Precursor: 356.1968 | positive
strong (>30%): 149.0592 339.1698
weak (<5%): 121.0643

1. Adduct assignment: [M+NH4]+
2. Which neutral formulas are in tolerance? C20H22N2O3 (-0.2 ppm), C13H22N8OS (-2.2 ppm), C13H19FN8O2 (+4.4 ppm); 22 CHNOPSFCl formulas within 5 ppm
3. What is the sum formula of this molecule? C20H22N2O3
4. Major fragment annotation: 339.1698 C20H23N2O3+; 149.0592 C9H9O2+
5. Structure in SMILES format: CCOc1ccccc1C(=O)Nc1ccc(C)c(N2CCCC2=O)c1
6. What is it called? 2-ethoxy-N-[4-methyl-3-(2-oxopyrrolidin-1-yl)phenyl]benzamide
7. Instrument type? Orbitrap ID-X
8. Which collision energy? 20% (normalized)
